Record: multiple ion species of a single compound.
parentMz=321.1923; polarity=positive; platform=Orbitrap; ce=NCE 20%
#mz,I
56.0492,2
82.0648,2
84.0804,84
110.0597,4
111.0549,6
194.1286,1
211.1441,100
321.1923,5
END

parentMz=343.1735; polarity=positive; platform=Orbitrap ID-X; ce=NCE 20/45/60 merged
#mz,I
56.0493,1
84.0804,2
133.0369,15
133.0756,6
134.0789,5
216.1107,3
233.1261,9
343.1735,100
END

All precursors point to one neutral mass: 320.1850 from 321.1923 as [M+H]+; 320.1843 from 343.1735 as [M+Na]+.
- Identify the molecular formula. C16H24N4O3
- Peak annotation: from the [M+Na]+ precursor, 233.1261 C11H18N2NaO2+; 133.0756 C8H9N2+; 133.0369 C5H6N2NaO+
- SMILES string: Cc1cnc(OC2CCN(C(=O)NCC3CCCO3)CC2)nc1
